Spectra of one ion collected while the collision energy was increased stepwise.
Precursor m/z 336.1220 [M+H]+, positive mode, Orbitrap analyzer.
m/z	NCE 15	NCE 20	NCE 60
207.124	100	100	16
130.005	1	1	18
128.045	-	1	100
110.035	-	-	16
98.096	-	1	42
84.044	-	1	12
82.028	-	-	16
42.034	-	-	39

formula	C15H18ClN5O2
name	3-chloro-4-{[1-(1-methyl-1H-1,2,3-triazole-4-carbonyl)piperidin-4-yl]methoxy}pyridine
smiles	Cn1cc(C(=O)N2CCC(COc3ccncc3Cl)CC2)nn1
